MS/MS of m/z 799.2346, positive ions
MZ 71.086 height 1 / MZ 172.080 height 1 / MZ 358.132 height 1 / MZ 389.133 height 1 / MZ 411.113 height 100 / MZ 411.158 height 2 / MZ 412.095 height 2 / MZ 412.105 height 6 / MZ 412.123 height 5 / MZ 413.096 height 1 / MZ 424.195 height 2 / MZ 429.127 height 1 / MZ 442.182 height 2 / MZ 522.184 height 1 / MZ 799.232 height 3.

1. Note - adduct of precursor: [2M+Na]+
2. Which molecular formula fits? C20H18F2N2O4
3. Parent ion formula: C40H36F4N4NaO8+
4. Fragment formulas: 411.113 C20H18F2N2NaO4+
5. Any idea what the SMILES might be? C1CN(C(=O)c2ccc(NC(=O)c3cc(F)ccc3F)cc2)CCC1C(=O)O
6. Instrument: Bruker timsTOF Pro 2
7. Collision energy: 20/40/60 eV combined
